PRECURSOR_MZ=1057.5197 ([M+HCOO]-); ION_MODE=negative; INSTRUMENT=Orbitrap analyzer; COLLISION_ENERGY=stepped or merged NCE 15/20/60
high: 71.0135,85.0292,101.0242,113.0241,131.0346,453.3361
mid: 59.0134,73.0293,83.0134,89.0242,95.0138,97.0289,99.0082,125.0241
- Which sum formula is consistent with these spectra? C51H80O20
- Which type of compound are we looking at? Lipids and lipid-like molecules > Prenol lipids > Terpene glycosides
- Structural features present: carboxylic acid, alcohol, glycoside
- Translate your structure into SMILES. C=C1CCC2(C(=O)O)CCC3(C)C(=CCC4C5(C)CCC(OC6OC(COC7OCC(O)C(OC8OCC(O)C(O)C8O)C7O)C(OC7OCC(O)C(O)C7O)C(O)C6O)C(C)(C)C5CCC43C)C2C1C
